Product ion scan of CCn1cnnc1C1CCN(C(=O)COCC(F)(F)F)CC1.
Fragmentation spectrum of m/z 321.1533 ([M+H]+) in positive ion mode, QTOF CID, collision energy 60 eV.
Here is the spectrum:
# over 30%
96.0809 122.0715 113.0211 82.0653 136.0870 124.0870 96.0557 94.0654 108.0559 206.0790 80.0497 152.0319 83.0107 122.0602 151.0982
# 5 to 30%
98.0714
Collision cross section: 163.7
